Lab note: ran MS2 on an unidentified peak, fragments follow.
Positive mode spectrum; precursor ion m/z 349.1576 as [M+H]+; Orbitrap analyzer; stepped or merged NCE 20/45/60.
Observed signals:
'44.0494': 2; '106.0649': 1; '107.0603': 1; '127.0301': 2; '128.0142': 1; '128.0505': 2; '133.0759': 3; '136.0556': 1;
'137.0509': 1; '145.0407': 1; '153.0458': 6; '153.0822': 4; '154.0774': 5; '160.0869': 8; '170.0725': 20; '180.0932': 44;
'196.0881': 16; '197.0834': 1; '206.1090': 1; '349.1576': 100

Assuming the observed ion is [M+H]+, M is 349.1576 - 1.0073 = 348.1503 Da.
35 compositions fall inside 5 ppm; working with C16H18F2N6O (-2.0 ppm; RDBE 10).
Assigned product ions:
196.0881 C9H11FN3O+, loss of C7H8FN3
180.0932 C9H11FN3+, loss of C7H8FN3O
170.0725 C7H9FN3O+, loss of C9H10FN3
160.0869 C9H10N3+, loss of C7H9F2N3O
154.0774 C7H9FN3+, loss of C9H10FN3O
153.0458 C7H6FN2O+, loss of C9H13FN4
Parts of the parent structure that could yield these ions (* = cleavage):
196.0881 *CCN(CC*)c1nc(C)c(F)c(=O)[nH]1
154.0774 *N(*)c1ncnc(C2CC2)c1F
These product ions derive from Cc1nc(N2CCN(c3ncnc(C4CC4)c3F)CC2)[nH]c(=O)c1F, molecular formula C16H18F2N6O.
